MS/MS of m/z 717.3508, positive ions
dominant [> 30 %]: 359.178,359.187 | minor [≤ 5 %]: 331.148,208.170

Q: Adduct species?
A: [2M+H]+
Q: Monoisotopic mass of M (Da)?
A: 358.1715
Q: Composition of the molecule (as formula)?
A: C20H26N2O2S
Q: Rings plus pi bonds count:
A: 9
Q: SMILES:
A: C1(C(=O)N2CC3(CN(C(=O)c4csc(C)c4CC)C3)C2)CC12CCC2
Q: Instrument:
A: Bruker timsTOF Pro 2
Q: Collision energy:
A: 40 eV
Q: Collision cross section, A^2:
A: 282.3
